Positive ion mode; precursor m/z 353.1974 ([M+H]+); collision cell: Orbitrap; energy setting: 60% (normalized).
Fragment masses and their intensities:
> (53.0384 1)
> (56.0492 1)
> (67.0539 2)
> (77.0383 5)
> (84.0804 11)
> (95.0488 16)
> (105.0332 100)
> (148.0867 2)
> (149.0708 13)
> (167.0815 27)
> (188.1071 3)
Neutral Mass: 352.1899
Precursor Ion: C20H25N4O2+
Fragments: 149.0708 C8H9N2O+, 105.0332 C7H5O+, 95.0488 C6H7O+
Diagnostic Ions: 105.0332 = benzoyl, 84.0804 = tetrahydropyridinium (piperidine type), 77.0383 = phenyl
Formula: C20H24N4O2
Rdbe: 11
Groups: amide, benzene ring, piperidine, pyrazole
Smiles: c12[nH]nc(C(=O)NC3CCCN(C(=O)c4ccccc4)C3)c1CCCC2
